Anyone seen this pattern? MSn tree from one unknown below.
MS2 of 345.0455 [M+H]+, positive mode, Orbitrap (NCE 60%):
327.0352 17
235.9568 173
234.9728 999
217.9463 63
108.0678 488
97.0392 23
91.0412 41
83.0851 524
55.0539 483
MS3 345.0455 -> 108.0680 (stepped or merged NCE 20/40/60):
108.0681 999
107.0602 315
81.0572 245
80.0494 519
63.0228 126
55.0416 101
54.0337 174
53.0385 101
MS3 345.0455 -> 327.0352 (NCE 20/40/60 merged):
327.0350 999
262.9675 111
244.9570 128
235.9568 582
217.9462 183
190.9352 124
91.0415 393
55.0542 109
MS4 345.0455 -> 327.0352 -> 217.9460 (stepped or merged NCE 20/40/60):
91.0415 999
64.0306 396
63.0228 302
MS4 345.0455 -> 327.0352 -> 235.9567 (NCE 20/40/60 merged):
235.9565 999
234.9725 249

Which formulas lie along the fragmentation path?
C13H18IN2O+ -(C7H10IO)-> C6H8N2+
C13H18IN2O+ -(H2O)-> C13H16IN2+ -(C7H11N)-> C6H5IN+
{"formula": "C13H17IN2O", "smiles": "Cc1nc(NC(=O)C2CCCCC2)ccc1I"}
